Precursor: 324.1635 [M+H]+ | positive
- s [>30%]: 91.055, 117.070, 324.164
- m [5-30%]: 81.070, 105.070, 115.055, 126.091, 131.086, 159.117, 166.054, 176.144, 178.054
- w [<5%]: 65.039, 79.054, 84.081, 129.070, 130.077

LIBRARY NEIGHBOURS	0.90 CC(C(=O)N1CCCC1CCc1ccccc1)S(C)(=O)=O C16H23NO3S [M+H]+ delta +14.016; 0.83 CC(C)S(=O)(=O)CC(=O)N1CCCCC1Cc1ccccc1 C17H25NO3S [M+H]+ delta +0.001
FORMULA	C17H25NO3S
SMILES	CCCS(=O)(=O)CC(=O)N1CCCCC1Cc1ccccc1
NAME	1-(2-benzylpiperidin-1-yl)-2-(propane-1-sulfonyl)ethan-1-one
INSTRUMENT	Bruker timsTOF Pro 2
COLLISION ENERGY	stepped 20/40/60 eV
CCS	170.8
